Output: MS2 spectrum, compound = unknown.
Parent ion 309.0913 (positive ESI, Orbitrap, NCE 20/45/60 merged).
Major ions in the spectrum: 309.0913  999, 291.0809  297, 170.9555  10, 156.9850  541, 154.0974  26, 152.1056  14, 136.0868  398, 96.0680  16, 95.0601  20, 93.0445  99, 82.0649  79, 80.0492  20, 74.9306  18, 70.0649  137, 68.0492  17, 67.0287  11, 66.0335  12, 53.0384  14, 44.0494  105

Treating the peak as [M+H]+ leaves a neutral of 309.0913 - 1.0073 = 308.0840 Da.
formula_candidates=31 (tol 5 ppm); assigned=C14H14ClFN4O; error=0.0 ppm; rdbe=9
Interpreting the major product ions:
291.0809 C14H13ClFN4+, loss of water (H2O)
156.9850 C7H3ClFO+, loss of C7H12N4
136.0868 C7H10N3+, loss of C7H5ClFNO
93.0445 C5H5N2+, loss of C9H10ClFN2O
44.0494 C2H6N+, loss of C12H9ClFN3O
Fragment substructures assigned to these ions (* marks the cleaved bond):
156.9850 *C(=O)c1c(F)cccc1Cl
136.0868 *Cc1nccc(N(C)C)n1
93.0445 *Cc1nccc(*)n1
Match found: C14H14ClFN4O / CN(C)c1ccnc(CNC(=O)c2c(F)cccc2Cl)n1
